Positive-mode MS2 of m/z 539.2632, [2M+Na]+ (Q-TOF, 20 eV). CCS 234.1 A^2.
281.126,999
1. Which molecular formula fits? C15H18N2O2
2. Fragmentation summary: 281.126 C15H18N2NaO2+
3. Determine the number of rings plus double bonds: 8
